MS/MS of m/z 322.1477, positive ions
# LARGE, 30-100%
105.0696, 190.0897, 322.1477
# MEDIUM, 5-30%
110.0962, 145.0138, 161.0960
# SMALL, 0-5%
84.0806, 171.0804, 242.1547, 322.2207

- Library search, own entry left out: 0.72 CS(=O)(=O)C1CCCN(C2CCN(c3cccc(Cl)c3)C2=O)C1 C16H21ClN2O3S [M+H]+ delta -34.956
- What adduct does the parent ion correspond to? [M+H]+
- Formula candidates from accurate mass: C17H21ClFN3 (-1.2 ppm), C17H23NO3S (+1.7 ppm), C13H22F2N3O2P (-4.2 ppm), C18H16FN5 (+4.5 ppm), C11H24N5O2PS (+5.0 ppm); 14 CHNOPSFCl formulas within 5 ppm
- What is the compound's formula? C17H23NO3S
- Structure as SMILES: Cc1cccc(CC(=O)N2C3CCC2CC(S(C)(=O)=O)C3)c1
- Which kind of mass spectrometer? Orbitrap ID-X
- Collision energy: stepped or merged NCE 20/30
